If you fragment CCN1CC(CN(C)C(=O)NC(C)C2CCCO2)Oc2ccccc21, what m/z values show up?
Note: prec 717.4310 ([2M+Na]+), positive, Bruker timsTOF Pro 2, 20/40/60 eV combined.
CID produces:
370.210 100 [C19H29N3NaO3+]
252.133 8
135.081 12 [C9H11O+]
